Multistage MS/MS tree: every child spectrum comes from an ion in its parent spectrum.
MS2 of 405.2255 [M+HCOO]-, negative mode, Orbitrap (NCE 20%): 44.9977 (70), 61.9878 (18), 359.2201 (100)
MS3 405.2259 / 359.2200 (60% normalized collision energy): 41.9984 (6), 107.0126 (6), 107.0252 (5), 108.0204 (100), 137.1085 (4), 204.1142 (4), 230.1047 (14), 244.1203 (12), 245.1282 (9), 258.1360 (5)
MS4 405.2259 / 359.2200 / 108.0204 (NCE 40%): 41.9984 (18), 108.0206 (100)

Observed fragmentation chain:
C19H29N6O4-, minus CH2O2 gives C18H27N6O2-, minus C14H25N3O gives C4H2N3O-
Question: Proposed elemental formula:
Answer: C18H28N6O2
Question: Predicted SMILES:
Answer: Cn1cc(C(=O)Nc2cnn(CCN3CCOCC3)c2)c(C(C)(C)C)n1
Question: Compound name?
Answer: 3-tert-butyl-1-methyl-N-{1-[2-(morpholin-4-yl)ethyl]-1H-pyrazol-4-yl}-1H-pyrazole-4-carboxamide
